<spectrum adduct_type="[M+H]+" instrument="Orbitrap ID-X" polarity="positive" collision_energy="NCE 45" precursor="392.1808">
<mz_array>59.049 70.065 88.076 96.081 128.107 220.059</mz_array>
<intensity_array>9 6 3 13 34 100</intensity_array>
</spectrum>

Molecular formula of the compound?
C20H26FN3O2S
What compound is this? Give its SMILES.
COCCN1CCC(NC(=O)C(C)(C)c2csc(-c3ccccc3F)n2)C1
